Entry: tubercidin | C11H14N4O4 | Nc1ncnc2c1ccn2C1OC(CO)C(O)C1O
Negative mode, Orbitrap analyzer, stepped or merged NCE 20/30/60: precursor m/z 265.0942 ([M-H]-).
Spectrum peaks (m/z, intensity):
               mz RelativeIntensity             label
          91.0297                30
         106.0408                 8
         133.0516               100           C6H5N4-
         265.0933                56       C11H13N4O4-
